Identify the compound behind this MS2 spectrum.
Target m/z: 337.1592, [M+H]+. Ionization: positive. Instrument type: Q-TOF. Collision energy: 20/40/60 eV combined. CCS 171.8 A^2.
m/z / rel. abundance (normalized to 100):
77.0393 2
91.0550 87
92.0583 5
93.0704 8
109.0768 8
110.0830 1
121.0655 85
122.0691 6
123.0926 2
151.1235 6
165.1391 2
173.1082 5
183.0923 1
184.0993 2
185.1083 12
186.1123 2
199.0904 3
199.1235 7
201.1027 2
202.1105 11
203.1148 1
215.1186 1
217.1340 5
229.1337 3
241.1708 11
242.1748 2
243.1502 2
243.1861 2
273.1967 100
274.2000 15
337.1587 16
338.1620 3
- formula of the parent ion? C17H25N2O3S+
- Label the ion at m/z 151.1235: C9H15N2+
- What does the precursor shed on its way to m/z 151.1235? C8H10O3S
- Deduce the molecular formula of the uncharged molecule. C17H24N2O3S
- Which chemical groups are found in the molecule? methoxy, benzene ring, imidazole
- Canonical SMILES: CCCCn1c(S(=O)(=O)Cc2ccccc2OC)nc(C)c1C
